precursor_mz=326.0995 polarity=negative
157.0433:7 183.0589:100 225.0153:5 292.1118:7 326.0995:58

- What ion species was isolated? [M-H]-
- Composition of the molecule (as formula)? C14H21N3O2S2
- Note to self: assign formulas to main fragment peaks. 225.0153 C9H9N2OS2-, 183.0589 C8H11N2OS-, 157.0433 C6H9N2OS-
- Resolved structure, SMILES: CCc1c(C(=O)NNC(=S)NCC2CCCO2)csc1C
- Which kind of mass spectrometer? Orbitrap ID-X
- Energy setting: NCE 20%
